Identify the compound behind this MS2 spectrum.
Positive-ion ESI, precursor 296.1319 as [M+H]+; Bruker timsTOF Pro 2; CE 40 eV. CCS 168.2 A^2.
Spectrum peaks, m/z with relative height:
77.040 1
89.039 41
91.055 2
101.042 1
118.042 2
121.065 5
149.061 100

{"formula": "C15H21NO3S", "smiles": "COCc1ccc(C(=O)N2CCC(C)S(=O)CC2)cc1"}
